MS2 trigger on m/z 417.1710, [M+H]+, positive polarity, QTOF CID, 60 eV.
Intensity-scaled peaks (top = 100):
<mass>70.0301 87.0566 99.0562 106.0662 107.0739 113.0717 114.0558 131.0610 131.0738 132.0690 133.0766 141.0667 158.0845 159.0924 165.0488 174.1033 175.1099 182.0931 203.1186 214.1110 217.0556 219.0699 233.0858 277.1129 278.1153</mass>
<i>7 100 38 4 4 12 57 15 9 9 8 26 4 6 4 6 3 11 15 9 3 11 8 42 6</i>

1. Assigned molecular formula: C19H24N6O3S
2. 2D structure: Cc1ccc(-n2c(SC(C)C(=O)N3CCNC3=O)nnc2N2CCOCC2)cc1
